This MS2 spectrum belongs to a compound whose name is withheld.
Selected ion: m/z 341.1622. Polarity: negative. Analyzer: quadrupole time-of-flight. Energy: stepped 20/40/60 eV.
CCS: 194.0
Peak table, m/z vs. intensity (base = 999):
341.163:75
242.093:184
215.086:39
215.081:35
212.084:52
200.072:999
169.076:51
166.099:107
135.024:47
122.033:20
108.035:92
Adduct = [M-H]-
Fragments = 242.093 C13H12N3O2-, 212.084 C12H10N3O-, 166.099 C8H12N3O-, 108.035 C5H4N2O-
Formula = C18H22N4O3
Rdbe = 10
Smiles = CC(=O)NC(C)(C)c1noc(C2CC(=O)N(c3ccc(C)cc3)C2)n1
